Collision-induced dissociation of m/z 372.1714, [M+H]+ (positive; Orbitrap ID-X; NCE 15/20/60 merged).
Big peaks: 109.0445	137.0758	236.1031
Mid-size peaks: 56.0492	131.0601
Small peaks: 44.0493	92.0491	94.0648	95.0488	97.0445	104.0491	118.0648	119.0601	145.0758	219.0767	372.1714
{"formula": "C20H22FN3O3", "smiles": "CC(C)(NCC(O)Cn1c(-c2ccccc2)noc1=O)c1cccc(F)c1"}
